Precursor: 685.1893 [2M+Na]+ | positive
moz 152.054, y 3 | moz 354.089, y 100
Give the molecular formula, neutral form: C16H17N3O3S. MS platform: Bruker timsTOF Pro 2. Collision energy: 40 eV. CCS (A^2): 265.0.
